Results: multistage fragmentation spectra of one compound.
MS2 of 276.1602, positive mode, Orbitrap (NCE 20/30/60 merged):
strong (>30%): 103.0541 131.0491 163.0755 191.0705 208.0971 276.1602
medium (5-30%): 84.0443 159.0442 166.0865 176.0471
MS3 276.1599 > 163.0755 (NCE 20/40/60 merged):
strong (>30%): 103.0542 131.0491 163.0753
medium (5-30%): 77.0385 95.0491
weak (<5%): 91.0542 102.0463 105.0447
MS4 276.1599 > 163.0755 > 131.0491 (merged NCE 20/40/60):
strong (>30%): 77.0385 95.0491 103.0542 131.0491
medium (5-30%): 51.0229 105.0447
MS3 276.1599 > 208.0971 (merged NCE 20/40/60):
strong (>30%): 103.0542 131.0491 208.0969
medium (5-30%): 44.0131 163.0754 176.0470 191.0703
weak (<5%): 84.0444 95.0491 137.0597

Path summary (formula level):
C16H22NO3+ -(C6H11NO)-> C10H11O2+ -(CH4O)-> C9H7O+
C16H22NO3+ -(C5H8)-> C11H14NO3+
Adduct: [M+H]+
Formula: C16H21NO3
Smiles: COc1ccc(C2CNC(=O)C2)cc1OC1CCCC1
Name: Rolipram
